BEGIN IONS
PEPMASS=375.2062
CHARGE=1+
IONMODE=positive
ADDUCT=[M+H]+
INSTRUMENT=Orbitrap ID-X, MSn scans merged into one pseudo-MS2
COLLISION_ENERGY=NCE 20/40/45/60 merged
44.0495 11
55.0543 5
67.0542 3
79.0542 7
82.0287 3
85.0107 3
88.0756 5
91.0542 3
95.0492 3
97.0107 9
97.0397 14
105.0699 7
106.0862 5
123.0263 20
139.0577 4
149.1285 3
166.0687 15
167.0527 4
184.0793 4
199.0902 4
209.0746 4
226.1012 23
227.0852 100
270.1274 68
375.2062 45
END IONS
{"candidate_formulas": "C16H30N4O4S (+0.4 ppm), C15H32ClFN2O5 (+1.5 ppm), C18H32Cl2N4 (-4.0 ppm), C21H27FN2O3 (-4.4 ppm); 28 CHNOPSFCl formulas within 5 ppm", "formula": "C16H30N4O4S", "smiles": "NCCOCCOCCNC(=O)CCCCC1SCC2NC(=O)NC21"}
